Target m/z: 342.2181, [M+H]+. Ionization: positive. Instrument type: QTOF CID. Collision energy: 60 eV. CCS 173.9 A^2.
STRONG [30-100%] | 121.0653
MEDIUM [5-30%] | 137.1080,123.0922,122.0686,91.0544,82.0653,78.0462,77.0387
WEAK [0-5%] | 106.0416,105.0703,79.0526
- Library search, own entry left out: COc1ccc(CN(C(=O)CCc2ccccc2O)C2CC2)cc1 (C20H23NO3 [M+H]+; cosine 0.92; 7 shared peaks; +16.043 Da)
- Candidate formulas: C12H29ClFN7O (+0.6 ppm), C20H27N3O2 (+1.5 ppm), C18H32NO3P (-3.4 ppm), C14H32ClN3O4 (+7.9 ppm), C12H28FN5O5 (+9.9 ppm); 29 CHNOPSFCl formulas within 10 ppm
- Molecular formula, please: C20H27N3O2
- Which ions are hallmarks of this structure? 121.0653 = methoxybenzyl, 91.0544 = benzyl/tropylium, 77.0387 = phenyl
- Molecular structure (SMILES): COc1ccc(CN(C(=O)CCc2c(C)nn(C)c2C)C2CC2)cc1
